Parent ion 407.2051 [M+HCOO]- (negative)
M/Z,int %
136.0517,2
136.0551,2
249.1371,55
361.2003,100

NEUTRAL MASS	362.2066
CANDIDATE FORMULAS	C17H26N6O3 (+0.7 ppm), C16H30N2O7 (+4.4 ppm), C15H25F3N6O (+7.5 ppm), C12H24F2N10O (-9.3 ppm); 40 CHNOPSFCl formulas within 10 ppm
FORMULA	C17H26N6O3
NEUTRAL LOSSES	CH2O2 (formic acid from the adduct) to 361.2003
RDBE	8
SMILES	CC(C)c1noc(C(NC(=O)NCc2cnn(C)c2)C2CCOCC2)n1
NAME	3-[(1-methyl-1H-pyrazol-4-yl)methyl]-1-[(oxan-4-yl)[3-(propan-2-yl)-1,2,4-oxadiazol-5-yl]methyl]urea
INSTRUMENT	Bruker timsTOF Pro 2
COLLISION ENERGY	20 eV
CCS	204.5
